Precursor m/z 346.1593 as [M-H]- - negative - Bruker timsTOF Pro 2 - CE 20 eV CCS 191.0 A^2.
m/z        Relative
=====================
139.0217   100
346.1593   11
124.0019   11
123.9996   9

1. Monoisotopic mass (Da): 347.1667
2. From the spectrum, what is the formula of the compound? C18H25N3O2S
3. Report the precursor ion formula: C18H24N3O2S-
4. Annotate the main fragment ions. 139.0217 C7H7OS-
5. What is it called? N-[3,5-dimethyl-1-(propan-2-yl)-1H-pyrazol-4-yl]-2-[(4-methoxyphenyl)sulfanyl]propanamide
6. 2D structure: COc1ccc(SC(C)C(=O)Nc2c(C)nn(C(C)C)c2C)cc1
